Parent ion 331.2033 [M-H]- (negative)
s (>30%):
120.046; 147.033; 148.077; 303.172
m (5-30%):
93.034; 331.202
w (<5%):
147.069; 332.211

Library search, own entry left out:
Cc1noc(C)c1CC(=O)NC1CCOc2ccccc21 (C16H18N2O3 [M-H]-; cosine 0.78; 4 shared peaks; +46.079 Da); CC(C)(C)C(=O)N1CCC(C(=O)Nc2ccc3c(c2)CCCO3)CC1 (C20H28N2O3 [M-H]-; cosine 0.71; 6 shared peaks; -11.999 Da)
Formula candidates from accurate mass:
C19H28N2O3 (+1.8 ppm), C17H33O4P (-3.2 ppm), C14H28F4N2O2 (+5.7 ppm), C12H25FN8O2 (+6.4 ppm); 19 CHNOPSFCl formulas within 10 ppm
Formula:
C19H28N2O3
Determine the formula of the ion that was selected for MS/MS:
C19H27N2O3-
Determine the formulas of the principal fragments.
303.172 C17H23N2O3-; 147.033 C8H5NO2-; 120.046 C7H6NO-
Structure, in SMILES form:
CC(C)C(NC1CCOCC1)C(=O)Nc1ccc2c(c1)CCCO2
Identify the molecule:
N-(3,4-dihydro-2H-1-benzopyran-6-yl)-3-methyl-2-[(oxan-4-yl)amino]butanamide
Which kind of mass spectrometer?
Bruker timsTOF Pro 2
Which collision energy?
40 eV
Collision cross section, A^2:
191.7
